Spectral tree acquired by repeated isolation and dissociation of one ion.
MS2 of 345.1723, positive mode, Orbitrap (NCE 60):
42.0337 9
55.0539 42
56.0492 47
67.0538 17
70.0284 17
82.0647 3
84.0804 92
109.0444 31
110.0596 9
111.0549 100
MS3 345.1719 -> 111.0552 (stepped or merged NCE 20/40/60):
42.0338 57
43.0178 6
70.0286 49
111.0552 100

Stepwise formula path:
C18H22FN4O2+ -(C13H15FN2O)-> C5H7N2O+
adduct: [M+H]+
formula: C18H21FN4O2
smiles: Cc1nccc(OC2CCN(C(=O)NCc3ccc(F)cc3)CC2)n1
